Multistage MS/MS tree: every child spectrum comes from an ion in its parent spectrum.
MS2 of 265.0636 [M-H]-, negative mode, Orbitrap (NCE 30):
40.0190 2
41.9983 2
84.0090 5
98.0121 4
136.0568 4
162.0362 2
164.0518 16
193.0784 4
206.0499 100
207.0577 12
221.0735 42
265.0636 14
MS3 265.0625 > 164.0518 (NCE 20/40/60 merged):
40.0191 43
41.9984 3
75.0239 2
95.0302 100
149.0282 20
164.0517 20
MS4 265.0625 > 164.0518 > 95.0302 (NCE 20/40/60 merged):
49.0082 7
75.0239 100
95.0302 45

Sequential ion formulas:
C12H10FN2O4- -(C3H3NO3)-> C9H7FNO- -(C3H3NO)-> C6H4F-
Q: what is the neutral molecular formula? C12H11FN2O4
Structure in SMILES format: CC1(c2ccc(F)cc2)NC(=O)N(CC(=O)O)C1=O
